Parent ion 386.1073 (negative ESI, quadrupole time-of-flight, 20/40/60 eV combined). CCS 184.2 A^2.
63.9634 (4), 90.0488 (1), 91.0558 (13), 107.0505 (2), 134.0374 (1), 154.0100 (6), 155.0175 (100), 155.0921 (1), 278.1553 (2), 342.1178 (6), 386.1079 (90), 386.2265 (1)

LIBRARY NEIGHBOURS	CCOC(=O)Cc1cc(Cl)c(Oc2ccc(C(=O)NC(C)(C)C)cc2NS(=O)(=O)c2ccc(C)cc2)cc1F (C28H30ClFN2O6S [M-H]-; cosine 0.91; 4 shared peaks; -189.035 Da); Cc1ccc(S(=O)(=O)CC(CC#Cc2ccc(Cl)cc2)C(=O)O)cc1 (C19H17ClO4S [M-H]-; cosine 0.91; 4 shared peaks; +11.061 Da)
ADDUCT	[M-H]-
FORMULA	C20H21NO5S
FRAGMENTS	342.1178 C19H20NO3S-; 155.0175 C7H7O2S-; 154.0100 C7H6O2S-; 91.0558 C7H7-; 63.9634 O2S-
SMILES	Cc1ccc(S(=O)(=O)Cc2ccc(C(=O)N3CCCC3C(=O)O)cc2)cc1
